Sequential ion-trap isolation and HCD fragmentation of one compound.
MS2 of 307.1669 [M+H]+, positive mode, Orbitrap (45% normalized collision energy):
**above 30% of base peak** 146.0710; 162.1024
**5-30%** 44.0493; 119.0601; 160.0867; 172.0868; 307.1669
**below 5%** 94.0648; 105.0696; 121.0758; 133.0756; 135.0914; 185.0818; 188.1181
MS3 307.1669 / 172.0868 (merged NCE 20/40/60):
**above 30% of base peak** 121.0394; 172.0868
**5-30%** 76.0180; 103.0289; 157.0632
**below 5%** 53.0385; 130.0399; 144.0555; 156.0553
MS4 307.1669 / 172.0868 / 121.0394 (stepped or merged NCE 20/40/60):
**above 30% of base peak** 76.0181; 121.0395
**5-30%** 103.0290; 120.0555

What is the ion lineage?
C17H19N6+, minus C7H9N3 gives C10H10N3+
What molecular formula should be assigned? C17H18N6
Structure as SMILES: N#Cc1ccc(N2CCN(c3ccc(C4CC4)nn3)CC2)nc1
